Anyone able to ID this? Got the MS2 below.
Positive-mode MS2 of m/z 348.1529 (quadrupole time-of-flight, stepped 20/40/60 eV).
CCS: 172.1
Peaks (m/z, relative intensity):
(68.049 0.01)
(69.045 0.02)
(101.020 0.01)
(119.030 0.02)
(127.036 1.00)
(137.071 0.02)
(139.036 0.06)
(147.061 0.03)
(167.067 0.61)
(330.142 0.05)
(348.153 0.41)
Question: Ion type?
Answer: [M+H]+
Question: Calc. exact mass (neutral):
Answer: 347.1445
Question: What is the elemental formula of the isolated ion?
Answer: C18H20F2N3O2+
Question: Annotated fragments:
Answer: 330.142 C18H18F2N3O+, 167.067 C10H9F2+, 139.036 C8H5F2+, 127.036 C7H5F2+
Question: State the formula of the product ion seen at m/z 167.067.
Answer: C10H9F2+
Question: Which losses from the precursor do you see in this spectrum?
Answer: H2O (water) to 330.142
Question: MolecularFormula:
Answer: C18H19F2N3O2
Question: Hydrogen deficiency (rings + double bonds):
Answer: 10
Question: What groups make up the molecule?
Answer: amide; alcohol; benzene ring; pyrazole; aryl fluoride
Question: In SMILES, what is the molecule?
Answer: c1(F)cccc(F)c1C1(C(=O)NC2CC(O)C2n2cccn2)CCC1
